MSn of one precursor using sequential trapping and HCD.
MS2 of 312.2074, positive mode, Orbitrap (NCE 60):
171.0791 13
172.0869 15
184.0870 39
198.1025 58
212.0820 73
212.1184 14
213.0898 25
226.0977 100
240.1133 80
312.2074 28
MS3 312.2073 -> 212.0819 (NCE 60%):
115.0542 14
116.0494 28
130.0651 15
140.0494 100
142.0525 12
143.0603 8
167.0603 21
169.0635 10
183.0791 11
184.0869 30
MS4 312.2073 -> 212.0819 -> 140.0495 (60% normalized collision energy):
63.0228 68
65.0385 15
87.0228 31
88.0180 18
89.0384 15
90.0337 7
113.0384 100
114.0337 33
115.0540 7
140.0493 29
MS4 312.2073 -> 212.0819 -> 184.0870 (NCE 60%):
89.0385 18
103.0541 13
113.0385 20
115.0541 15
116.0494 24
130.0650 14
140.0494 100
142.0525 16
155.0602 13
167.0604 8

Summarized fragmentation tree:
C19H26N3O+ -(C7H16)-> C12H10N3O+ -(CO)-> C11H10N3+
Q: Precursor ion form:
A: [M+H]+
Q: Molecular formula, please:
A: C19H25N3O
Q: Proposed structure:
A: c1(CCCCC)nc(N)c(C#N)c(-c2ccco2)c1CCCC
Q: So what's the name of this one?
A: 2-amino-5-butyl-4-(furan-2-yl)-6-pentylpyridine-3-carbonitrile
